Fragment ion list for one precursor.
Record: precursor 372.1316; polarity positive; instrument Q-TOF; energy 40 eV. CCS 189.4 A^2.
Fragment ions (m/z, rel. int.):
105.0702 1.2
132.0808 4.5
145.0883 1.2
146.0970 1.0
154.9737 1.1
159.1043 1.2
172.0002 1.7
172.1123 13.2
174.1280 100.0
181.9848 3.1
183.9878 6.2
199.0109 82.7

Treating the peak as [M+H]+ leaves a neutral of 372.1316 - 1.0073 = 371.1243 Da.
formula_candidates=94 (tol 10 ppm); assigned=C18H21N5S2; error=+1.3 ppm; rdbe=11
Which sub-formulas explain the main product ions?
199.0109 C6H7N4S2+, loss of C12H15N
183.9878 C5H4N4S2+, loss of C13H18N
174.1280 C12H16N+, loss of C6H6N4S2
172.1123 C12H14N+, loss of C6H8N4S2
132.0808 C9H10N+, loss of C9H12N4S2
The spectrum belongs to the C18H21N5S2 compound S(C)c1nc2ncnc(NC(C)c3cccc(N4CCCC4)c3)c2s1.
